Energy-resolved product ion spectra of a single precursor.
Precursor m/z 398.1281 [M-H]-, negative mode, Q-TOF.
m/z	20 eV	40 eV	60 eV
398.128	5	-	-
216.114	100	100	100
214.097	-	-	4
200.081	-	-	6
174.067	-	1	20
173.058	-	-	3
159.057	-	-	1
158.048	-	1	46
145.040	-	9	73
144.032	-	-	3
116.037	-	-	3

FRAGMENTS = 216.114 C12H14N3O-; 174.067 C9H8N3O-; 145.040 C8H5N2O-
FORMULA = C21H22ClN3O3
SMILES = c1cccc2nc(CN(C(=O)Cc3cc(Cl)ccc3OC)C(C)C)[nH]c(=O)c12
NAME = 2-(5-chloro-2-methoxyphenyl)-N-[(4-oxo-3,4-dihydroquinazolin-2-yl)methyl]-N-(propan-2-yl)acetamide
